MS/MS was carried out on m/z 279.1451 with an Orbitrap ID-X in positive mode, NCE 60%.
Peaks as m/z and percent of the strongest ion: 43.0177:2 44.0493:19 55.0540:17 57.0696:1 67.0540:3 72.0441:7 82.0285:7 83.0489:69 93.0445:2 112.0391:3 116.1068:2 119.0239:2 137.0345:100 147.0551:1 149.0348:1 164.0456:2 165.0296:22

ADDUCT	[M+H]+
NEUTRAL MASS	278.1379
PRECURSOR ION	C13H19N4O3+
FRAGMENTS	83.0489 C5H7O+; 55.0540 C4H7+; 44.0493 C2H6N+
FORMULA	C13H18N4O3
RDBE	7
GROUPS	amide; urea; pyridine
SMILES	CN(CC1CCOC1)C(=O)Nc1cccc(C(N)=O)n1
